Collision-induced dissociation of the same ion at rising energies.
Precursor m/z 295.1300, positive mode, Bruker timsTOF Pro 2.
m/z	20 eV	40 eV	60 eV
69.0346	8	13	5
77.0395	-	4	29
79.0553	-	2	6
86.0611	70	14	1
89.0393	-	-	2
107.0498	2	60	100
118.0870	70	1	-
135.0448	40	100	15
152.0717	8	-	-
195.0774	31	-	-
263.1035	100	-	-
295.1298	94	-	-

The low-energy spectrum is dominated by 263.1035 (C13H15N2O4+), the high-energy spectrum by 107.0498 (C7H7O+).
Determine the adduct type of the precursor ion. [M+H]+. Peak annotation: 263.1035 C13H15N2O4+; 195.0774 C9H11N2O3+; 135.0448 C8H7O2+; 118.0870 C5H12NO2+; 107.0498 C7H7O+; 86.0611 C4H8NO+; 77.0395 C6H5+; 69.0346 C4H5O+. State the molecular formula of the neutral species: C14H18N2O5. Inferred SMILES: COC1COCC1NC(=O)NCc1ccc(C(=O)O)cc1.
